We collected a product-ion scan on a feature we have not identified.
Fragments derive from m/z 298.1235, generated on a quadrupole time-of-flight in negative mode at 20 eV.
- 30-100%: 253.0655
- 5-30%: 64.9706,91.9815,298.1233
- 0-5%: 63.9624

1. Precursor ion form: [M-H]-
2. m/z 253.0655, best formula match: C11H13N2O3S-
3. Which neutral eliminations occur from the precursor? C2H7N (dimethylamine or ethylamine) to 253.0655
4. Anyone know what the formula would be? C13H21N3O3S
5. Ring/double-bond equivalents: 5
6. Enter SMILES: Cc1cc(C)c(NC(=O)CNS(=O)(=O)N(C)C)c(C)c1
